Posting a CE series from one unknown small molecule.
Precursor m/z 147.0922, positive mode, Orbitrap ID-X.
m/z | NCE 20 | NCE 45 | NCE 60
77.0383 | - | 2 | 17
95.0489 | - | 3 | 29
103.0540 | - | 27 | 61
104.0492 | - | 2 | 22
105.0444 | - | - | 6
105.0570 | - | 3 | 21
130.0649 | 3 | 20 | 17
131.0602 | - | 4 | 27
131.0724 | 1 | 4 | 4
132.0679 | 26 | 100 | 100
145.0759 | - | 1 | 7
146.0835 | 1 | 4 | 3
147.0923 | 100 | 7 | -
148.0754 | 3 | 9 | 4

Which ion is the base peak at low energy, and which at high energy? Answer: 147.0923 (C9H11N2+) and 132.0679 (C8H8N2+), respectively.
adduct	[M+H]+
fragments	132.0679 C8H8N2+, 131.0602 C8H7N2+, 130.0649 C9H8N+, 77.0383 C6H5+
formula	C9H10N2
name	5-Amino-2-methylindole
smiles	Cc1cc2cc(N)ccc2[nH]1
